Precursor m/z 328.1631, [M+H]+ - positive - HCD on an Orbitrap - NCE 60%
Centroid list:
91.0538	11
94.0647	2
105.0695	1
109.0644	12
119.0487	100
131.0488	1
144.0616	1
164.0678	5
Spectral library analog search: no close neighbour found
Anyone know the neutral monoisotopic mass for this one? 327.1558
Give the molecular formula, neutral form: C16H20F3N3O
Exercise: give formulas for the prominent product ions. 164.0678 C7H9F3N+, 119.0487 C8H7O+, 91.0538 C7H7+
Structural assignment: NCCc1ccc(C(=O)NCC23CNCC2(C(F)(F)F)C3)cc1
